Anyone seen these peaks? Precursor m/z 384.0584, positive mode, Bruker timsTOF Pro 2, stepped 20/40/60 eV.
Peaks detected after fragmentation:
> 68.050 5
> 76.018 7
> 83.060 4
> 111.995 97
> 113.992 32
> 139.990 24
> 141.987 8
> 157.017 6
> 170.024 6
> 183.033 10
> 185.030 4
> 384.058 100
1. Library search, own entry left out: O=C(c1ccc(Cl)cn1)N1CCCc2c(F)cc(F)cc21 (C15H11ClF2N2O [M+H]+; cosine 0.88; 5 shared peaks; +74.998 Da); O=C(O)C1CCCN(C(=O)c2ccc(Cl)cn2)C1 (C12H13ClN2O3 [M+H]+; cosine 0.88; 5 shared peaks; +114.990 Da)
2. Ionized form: [M+H]+
3. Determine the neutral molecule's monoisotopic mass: 383.0507
4. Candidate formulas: C16H15ClFN3O3S (+1.2 ppm), C15H20Cl2FNO3S (-3.6 ppm), C11H15FN3O9P (-4.9 ppm), C11H17F4NO5S2 (+7.0 ppm), C20H9N5O2S (+8.9 ppm); 178 CHNOPSFCl formulas within 10 ppm
5. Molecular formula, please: C16H15ClFN3O3S
6. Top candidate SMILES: c1(F)ccccc1S(=O)(=O)N1CCN(C(=O)c2cc(Cl)ccn2)CC1
7. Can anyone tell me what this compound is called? 1-(4-chloropyridine-2-carbonyl)-4-(2-fluorobenzenesulfonyl)piperazine
